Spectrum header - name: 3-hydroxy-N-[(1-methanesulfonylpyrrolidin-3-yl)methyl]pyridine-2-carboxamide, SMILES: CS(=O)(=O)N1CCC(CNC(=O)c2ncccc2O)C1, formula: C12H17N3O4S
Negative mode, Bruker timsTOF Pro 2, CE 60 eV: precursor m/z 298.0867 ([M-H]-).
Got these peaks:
93.0229 6 C5H3NO-
93.9966 2 CH4NO2S-
94.0304 100 C5H4NO-
107.0378 2 C6H5NO-
119.0240 4 C6H3N2O-
137.0350 12 C6H5N2O2-
150.0550 2 C8H8NO2-
159.0560 3 C9H7N2O-
163.0510 3 C8H7N2O2-
177.0679 26 C9H9N2O2-
218.0942 13 C11H12N3O2-
220.1100 5 C11H14N3O2-
